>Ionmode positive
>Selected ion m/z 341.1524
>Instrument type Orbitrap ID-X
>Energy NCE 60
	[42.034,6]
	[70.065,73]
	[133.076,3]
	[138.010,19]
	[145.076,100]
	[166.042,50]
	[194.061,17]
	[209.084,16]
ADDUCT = [M+H]+
NEUTRAL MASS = 340.1455
FRAGMENTS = 209.084 C11H14ClN2+; 194.061 C10H11ClN2+; 166.042 C9H9ClN+; 145.076 C9H9N2+; 138.010 C7H5ClN+; 133.076 C8H9N2+; 70.065 C4H8N+; 42.034 C2H4N+
FORMULA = C19H21ClN4
SMILES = c1ccc2c(c1)nc(CN1CCN(c3cccc(Cl)c3)CC1)n2C
